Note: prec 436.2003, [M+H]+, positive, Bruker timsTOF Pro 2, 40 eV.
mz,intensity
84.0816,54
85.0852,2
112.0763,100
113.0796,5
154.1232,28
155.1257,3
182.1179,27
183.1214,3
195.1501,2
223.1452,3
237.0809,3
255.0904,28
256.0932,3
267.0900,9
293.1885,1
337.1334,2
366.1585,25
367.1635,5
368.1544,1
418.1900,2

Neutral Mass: 435.1925
Precursor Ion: C22H31ClN3O4+
Fragments: 255.0904 C12H16ClN2O2+, 112.0763 C6H10NO+, 84.0816 C5H10N+
Diagnostic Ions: 84.0816 = tetrahydropyridinium (piperidine type)
Formula: C22H30ClN3O4
Rdbe: 9
Smiles: CCCC(=O)N1CCCC(C(=O)N2CCC(C(=O)Nc3cc(Cl)ccc3O)CC2)C1
Name: 1-(1-butanoylpiperidine-3-carbonyl)-N-(5-chloro-2-hydroxyphenyl)piperidine-4-carboxamide
